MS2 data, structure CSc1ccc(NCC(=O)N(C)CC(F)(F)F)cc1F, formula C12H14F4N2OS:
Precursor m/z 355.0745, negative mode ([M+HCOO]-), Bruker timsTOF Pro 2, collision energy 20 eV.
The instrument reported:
269.0569 -> I=100 / 254.0294 -> I=20 / 254.0337 -> I=13 / 127.0317 -> I=12 / 241.0592 -> I=8 / 241.0622 -> I=5 / 234.0258 -> I=3
Collision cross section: 173.9
